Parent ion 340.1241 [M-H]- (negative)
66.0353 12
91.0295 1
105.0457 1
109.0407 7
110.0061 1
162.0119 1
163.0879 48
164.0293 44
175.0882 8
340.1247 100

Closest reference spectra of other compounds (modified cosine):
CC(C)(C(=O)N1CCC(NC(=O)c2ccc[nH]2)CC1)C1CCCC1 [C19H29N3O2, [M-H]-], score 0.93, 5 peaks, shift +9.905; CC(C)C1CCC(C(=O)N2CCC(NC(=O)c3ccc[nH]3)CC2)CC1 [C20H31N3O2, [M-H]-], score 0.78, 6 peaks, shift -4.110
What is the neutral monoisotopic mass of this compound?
341.1310
Give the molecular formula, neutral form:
C17H19N5OS
Give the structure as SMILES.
Cc1cc2c(N3CCC(NC(=O)c4ccc[nH]4)CC3)ncnc2s1
Instrument:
Bruker timsTOF Pro 2
Energy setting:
stepped 20/40/60 eV
Collision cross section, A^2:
192.2
